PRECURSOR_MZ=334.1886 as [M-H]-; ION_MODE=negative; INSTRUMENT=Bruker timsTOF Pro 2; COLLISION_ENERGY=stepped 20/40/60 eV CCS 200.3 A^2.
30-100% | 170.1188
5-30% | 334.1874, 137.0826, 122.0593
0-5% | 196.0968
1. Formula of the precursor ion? C16H24N5O3-
2. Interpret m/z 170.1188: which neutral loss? C7H8N4O
3. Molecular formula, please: C16H25N5O3
4. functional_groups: carboxylic acid, aniline nitrogen, urea, pyrimidine
5. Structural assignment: CC(NC(=O)Nc1cnc(N(C)C)nc1)C1CC(C(=O)O)C1(C)C
